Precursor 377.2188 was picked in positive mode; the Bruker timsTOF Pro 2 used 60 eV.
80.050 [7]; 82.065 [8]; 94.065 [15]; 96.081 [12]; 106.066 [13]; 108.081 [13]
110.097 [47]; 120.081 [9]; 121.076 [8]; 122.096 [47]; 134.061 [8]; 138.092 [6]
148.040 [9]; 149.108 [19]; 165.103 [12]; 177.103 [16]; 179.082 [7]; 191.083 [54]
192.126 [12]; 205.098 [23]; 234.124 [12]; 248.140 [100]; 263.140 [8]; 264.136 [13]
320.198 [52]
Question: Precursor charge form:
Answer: [M+H]+
Question: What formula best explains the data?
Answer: C19H28N4O4
Question: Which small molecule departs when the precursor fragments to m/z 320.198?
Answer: C2H3NO
Question: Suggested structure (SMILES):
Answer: CC1(C)COCCN1C(=O)c1cnc(C2CCN(C3CCNC3=O)CC2)o1
